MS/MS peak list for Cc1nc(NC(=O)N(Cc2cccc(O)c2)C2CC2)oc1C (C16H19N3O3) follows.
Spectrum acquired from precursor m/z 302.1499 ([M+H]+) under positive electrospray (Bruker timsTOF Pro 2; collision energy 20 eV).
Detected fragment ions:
107.0496(67) C7H7O+; 113.0718(8) C5H9N2O+; 139.0510(70) C6H7N2O2+; 164.1081(100) C10H14NO+; 219.1138(13); 302.1507(21) C16H20N3O3+
